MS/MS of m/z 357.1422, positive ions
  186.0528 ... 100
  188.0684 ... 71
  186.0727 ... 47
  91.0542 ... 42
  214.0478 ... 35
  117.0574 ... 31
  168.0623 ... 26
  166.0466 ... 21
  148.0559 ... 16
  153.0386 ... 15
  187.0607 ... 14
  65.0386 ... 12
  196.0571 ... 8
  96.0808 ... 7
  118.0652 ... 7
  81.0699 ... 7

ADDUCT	[M+H]+
FORMULA	C17H19F3N2O3
RDBE	8
GROUPS	carboxylic acid; amide; pyridine; piperidine; trifluoromethyl
SMILES	O=C(O)CC1CCCN(C(=O)c2cc(C3CC3)nc(C(F)(F)F)c2)C1
NAME	2-{1-[2-cyclopropyl-6-(trifluoromethyl)pyridine-4-carbonyl]piperidin-3-yl}acetic acid
INSTRUMENT	Orbitrap ID-X
COLLISION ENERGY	NCE 60
